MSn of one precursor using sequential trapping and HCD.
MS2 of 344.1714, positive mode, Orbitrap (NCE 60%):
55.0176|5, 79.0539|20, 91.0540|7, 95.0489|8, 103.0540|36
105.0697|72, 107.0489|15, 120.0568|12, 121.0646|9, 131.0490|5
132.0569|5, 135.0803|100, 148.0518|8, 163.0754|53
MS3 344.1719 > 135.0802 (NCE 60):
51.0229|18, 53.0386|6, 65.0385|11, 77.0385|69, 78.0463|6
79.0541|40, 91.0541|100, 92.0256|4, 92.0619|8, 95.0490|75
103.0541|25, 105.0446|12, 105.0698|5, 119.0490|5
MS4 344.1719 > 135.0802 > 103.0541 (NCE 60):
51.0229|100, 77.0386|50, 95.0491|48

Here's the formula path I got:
C17H22N5O3+ -(C8H11N5O2)-> C9H11O+ -(CH4O)-> C8H7+
{"adduct": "[M+H]+", "formula": "C17H21N5O3", "smiles": "COc1ccc2c(c1)C(n1cc(CN3CCNC(=O)C3)nn1)CCO2"}
